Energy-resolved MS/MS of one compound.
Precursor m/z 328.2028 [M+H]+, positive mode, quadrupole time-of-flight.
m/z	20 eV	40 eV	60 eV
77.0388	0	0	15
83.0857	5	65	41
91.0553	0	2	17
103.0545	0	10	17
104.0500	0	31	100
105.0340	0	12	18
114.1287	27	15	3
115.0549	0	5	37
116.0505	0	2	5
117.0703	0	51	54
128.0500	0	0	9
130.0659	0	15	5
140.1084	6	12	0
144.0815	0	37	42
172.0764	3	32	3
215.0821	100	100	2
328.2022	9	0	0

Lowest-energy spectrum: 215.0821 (C12H11N2O2+) on top. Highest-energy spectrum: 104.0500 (C7H6N+) on top.
{"fragments": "215.0821 C12H11N2O2+; 172.0764 C11H10NO+; 144.0815 C10H10N+; 140.1084 C8H14NO+; 130.0659 C9H8N+; 114.1287 C7H16N+; 105.0340 C7H5O+; 104.0500 C7H6N+", "formula": "C19H25N3O2", "smiles": "CN(C(=O)NCCc1coc(-c2ccccc2)n1)C1CCCCC1", "name": "1-cyclohexyl-1-methyl-3-[2-(2-phenyl-1,3-oxazol-4-yl)ethyl]urea"}
